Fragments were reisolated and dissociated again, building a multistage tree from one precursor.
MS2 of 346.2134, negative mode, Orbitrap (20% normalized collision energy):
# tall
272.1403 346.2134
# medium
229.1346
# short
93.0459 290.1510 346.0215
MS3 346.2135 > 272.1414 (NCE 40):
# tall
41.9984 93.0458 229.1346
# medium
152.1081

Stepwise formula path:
C19H28N3O3- -(C4H10O)-> C15H18N3O2-
Adduct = [M-H]-
Formula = C19H29N3O3
Smiles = c1(NC(=O)C2CCC(C(C)NC(=O)OC(C)(C)C)CC2)ccncc1
